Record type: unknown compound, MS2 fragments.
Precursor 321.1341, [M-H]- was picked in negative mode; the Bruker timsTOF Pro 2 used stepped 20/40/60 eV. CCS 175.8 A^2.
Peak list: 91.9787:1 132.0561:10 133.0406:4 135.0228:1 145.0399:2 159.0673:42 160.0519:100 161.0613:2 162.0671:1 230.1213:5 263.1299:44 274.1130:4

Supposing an [M-H]- ion, M works out to 321.1341 + 1.0073 = 322.1414 Da.
Q: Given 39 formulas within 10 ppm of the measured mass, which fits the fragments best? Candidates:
C11H15FN10O -0.2 ppm, 95%
C18H18N4O2 -5.0 ppm, 99%
C13H18N6O4 +7.5 ppm, 95%
C15H19FN4O3 -8.5 ppm, 99%
Result: C18H18N4O2 (-5.0 ppm, RDBE 12). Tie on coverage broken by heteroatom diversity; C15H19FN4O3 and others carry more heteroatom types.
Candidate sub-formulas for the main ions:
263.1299 C16H15N4-, loss of C2H2O2
160.0519 C8H6N3O-, loss of C10H11NO
132.0561 C7H6N3-, loss of C11H11NO2
Structural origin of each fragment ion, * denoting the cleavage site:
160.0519 *Oc1cccc(-n2cncn2)c1
The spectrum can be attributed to N-[(2-methylphenyl)methyl]-2-[3-(1H-1,2,4-triazol-1-yl)phenoxy]acetamide, C18H18N4O2, c1cc(OCC(=O)NCc2ccccc2C)cc(-n2cncn2)c1.
Some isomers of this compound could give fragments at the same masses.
